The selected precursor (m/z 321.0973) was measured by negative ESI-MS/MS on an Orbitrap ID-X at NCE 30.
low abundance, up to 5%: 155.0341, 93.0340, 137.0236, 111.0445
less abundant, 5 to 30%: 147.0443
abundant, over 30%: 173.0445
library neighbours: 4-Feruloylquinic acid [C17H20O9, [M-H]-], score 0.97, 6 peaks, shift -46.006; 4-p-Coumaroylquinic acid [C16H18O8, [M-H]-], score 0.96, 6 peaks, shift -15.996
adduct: [M-H]-
formula: C16H18O7
fragments: 173.0445 C7H9O5-, 155.0341 C7H7O4-, 147.0443 C9H7O2-, 137.0236 C7H5O3-, 93.0340 C6H5O-
np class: Shikimates and Phenylpropanoids / Phenylpropanoids (C6-C3)
name: 4-O-Cinnamoylquinic acid
smiles: O=C(C=Cc1ccccc1)OC1C(O)CC(O)(C(=O)O)CC1O
main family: Santalaceae
